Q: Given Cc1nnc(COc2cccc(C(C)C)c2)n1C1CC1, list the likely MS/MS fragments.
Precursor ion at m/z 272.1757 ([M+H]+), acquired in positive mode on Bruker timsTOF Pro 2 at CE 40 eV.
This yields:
81.0448 4
95.0604 5
96.0559 3
97.0633 6
110.0716 5
122.0717 100
136.0875 71
216.1134 3
CCS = 170.3
